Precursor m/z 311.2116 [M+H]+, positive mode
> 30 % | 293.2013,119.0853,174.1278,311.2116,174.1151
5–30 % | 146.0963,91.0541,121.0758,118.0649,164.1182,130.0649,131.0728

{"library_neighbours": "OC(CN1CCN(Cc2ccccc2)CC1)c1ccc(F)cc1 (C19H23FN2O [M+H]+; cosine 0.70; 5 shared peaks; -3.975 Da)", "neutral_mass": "310.2045", "candidate_formulas": "C20H26N2O (-0.6 ppm), C10H24F2N8O (+0.7 ppm), C12H30N4O3S (+1.5 ppm), C15H26F4N2 (+3.6 ppm), C17H27FN2O2 (-4.3 ppm); 7 CHNOPSFCl formulas within 5 ppm", "formula": "C20H26N2O", "precursor_ion": "C20H27N2O+", "fragments": "293.2013 C20H25N2+, 174.1278 C12H16N+, 119.0853 C9H11+", "groups": "alcohol; tertiary amine; aniline nitrogen; benzene ring; piperazine", "smiles": "Cc1ccc(C(O)CN2CCN(c3ccccc3C)CC2)cc1", "name": "1-(4-METHYLPHENYL)-2-[4-(2-METHYLPHENYL)PIPERAZIN-1-YL]ETHAN-1-OL", "instrument": "Orbitrap ID-X, MSn scans merged into one pseudo-MS2", "collision_energy": "NCE 20/30/40/60 merged"}
